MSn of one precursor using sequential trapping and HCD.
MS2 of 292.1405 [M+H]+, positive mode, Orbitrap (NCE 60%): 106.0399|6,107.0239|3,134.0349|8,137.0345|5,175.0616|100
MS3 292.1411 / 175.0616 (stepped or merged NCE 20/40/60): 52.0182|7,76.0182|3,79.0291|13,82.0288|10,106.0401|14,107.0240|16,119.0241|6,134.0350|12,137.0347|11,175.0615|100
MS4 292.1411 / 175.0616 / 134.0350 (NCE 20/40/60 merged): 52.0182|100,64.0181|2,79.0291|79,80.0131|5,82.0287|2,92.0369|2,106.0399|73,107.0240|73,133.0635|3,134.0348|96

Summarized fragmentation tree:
C13H18N5O3+, minus C5H11NO2 gives C8H7N4O+, minus C2H3N gives C6H4N3O+
FORMULA: C13H17N5O3
SMILES: Cc1nc2ccc(NC(=O)N3CC(O)CC3CO)cn2n1
